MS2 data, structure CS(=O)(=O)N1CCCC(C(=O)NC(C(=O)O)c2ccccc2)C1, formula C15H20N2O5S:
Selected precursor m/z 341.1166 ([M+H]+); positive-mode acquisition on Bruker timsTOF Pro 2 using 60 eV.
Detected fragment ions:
m/z	intensidade
77.039	0.05
79.055	0.21
82.065	0.05
83.073	0.08
84.081	1.00
106.066	0.29
107.049	0.07
108.011	0.08
135.043	0.03
162.058	0.13
Collision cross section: 176.0
